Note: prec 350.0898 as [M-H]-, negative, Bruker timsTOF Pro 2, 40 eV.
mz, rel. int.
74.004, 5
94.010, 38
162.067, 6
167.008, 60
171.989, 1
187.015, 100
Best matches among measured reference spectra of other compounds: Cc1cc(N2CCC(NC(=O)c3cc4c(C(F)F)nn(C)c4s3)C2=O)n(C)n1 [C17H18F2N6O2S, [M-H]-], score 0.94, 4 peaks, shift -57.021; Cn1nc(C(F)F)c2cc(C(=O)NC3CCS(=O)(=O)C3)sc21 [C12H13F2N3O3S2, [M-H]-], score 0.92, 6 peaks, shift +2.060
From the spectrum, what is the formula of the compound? C15H15F2N5OS
Formula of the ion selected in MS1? C15H14F2N5OS-
Major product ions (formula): 187.015 C7H5F2N2S-, 167.008 C7H4FN2S-, 162.067 C8H8N3O-
DBE: 10
Propose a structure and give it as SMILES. Cn1nc(C(F)F)c2cc(C(=O)NC3CCc4[nH]ncc4C3)sc21
